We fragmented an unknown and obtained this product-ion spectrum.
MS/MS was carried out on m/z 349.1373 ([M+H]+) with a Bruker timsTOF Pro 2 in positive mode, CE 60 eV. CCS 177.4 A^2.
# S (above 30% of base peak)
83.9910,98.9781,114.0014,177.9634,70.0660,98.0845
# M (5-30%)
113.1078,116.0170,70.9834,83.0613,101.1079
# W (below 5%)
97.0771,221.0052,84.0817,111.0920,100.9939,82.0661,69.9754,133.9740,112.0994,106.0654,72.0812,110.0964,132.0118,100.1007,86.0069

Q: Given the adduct [M+H]+, what is the neutral mass? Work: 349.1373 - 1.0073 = 348.1300 Da.
Formula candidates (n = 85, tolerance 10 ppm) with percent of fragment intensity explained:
C13H22ClFN6S +0.3 ppm, 98%
C21H20N2OS +1.1 ppm, 90%
C11H24ClF2N4O2P +1.9 ppm, 98%
C13H24N4O3S2 +3.0 ppm, 100%
m/z 133.9740: C3H4NOS2+ (C13H24N4O3S2); unassigned (C13H22ClFN6S).
Chosen: C13H24N4O3S2. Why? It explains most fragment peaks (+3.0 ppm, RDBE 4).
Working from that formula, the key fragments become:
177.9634 C4H4NO3S2+, loss of C9H21N3
114.0014 C4H4NOS+, loss of C9H21N3O2S
113.1078 C6H13N2+, loss of C7H12N2O3S2
98.9781 C3HNOS+, loss of C10H24N3O2S
98.0845 C5H10N2+, loss of C8H15N2O3S2
83.9910 C3H2NS+, loss of C10H23N3O3S
70.0660 C4H8N+, loss of C9H17N3O3S2
Fragment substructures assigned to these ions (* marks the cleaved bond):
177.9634 *S(=O)(=O)c1cc(OC)ns1
114.0014 *c1cc(OC)ns1
113.1078 *CN1CCN(C)CC1
98.9781 *Oc1cc(*)sn1
Final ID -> c1(OC)cc(S(=O)(=O)NC(C)CCN2CCN(C)CC2)sn1 | C13H24N4O3S2
